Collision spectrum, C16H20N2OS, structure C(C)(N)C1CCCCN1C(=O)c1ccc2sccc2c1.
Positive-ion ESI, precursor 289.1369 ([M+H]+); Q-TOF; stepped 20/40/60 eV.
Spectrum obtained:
289.138 100 C16H21N2OS+
272.112 77 C16H18NOS+
161.007 93 C9H5OS+
151.022 2
135.027 2 C8H7S+
133.012 77 C8H5S+
112.113 26 C7H14N+
95.086 14 C7H11+
89.039 14
Collision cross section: 172.6
